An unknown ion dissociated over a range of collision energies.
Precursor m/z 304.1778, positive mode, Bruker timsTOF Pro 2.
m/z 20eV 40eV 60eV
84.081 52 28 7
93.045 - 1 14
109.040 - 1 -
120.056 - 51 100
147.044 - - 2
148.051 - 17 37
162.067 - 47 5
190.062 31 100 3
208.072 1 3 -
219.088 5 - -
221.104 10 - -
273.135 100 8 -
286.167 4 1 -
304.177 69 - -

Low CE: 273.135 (C14H17N4O2+) most intense. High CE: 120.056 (C6H6N3+) most intense.
Question: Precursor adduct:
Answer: [M+H]+
Question: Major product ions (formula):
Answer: 273.135 C14H17N4O2+; 190.062 C9H8N3O2+; 162.067 C8H8N3O+; 148.051 C7H6N3O+; 120.056 C6H6N3+; 93.045 C5H5N2+; 84.081 C5H10N+
Question: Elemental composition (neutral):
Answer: C15H21N5O2
Question: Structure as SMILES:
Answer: C(=O)(c1nc(-c2cnn(C)c2)oc1C)N1CCCC(NC)C1
Question: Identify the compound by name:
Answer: N-methyl-1-[5-methyl-2-(1-methyl-1H-pyrazol-4-yl)-1,3-oxazole-4-carbonyl]piperidin-3-amine
